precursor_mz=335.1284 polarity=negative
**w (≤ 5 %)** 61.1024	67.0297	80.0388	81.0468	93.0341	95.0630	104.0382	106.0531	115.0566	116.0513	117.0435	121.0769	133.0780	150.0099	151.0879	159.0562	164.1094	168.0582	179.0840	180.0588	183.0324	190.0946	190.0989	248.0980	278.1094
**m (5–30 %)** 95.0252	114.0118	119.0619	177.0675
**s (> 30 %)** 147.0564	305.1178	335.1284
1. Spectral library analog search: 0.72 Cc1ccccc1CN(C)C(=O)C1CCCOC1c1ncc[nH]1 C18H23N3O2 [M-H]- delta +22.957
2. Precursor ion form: [M-H]-
3. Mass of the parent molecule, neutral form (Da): 336.1353
4. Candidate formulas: C13H24N2O6S (+0.5 ppm), C16H21ClN4O2 (+1.1 ppm), C12H22FN4O4P (-1.8 ppm), C8H22ClFN6O5 (+9.7 ppm); 63 CHNOPSFCl formulas within 10 ppm
5. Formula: C16H21ClN4O2
6. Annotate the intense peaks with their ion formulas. 305.1178 C15H18ClN4O-; 177.0675 C9H9N2O2-; 147.0564 C8H7N2O-; 119.0619 C7H7N2-; 114.0118 C5H5ClN-; 95.0252 C4H3N2O-
7. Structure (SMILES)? CN(Cc1cc(Cl)cn1C)C(=O)C1CCCOC1c1ccn[nH]1
8. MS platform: Bruker timsTOF Pro 2
9. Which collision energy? stepped 20/40/60 eV
10. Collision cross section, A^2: 186.5
